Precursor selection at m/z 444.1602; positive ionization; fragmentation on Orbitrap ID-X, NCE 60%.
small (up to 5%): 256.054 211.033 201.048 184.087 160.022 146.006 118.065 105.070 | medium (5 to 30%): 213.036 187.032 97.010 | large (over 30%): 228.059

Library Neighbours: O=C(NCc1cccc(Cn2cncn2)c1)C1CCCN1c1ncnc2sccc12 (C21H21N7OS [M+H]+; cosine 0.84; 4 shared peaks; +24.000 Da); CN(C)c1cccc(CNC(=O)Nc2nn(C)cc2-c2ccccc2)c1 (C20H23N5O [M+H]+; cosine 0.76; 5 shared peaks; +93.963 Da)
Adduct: [M+H]+
Neutral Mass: 443.1528
Formula: C23H21N7OS
Smiles: Cc1nn(C)c2nc(-c3cccs3)cc(C(=O)NCc3ccccc3Cn3cncn3)c12
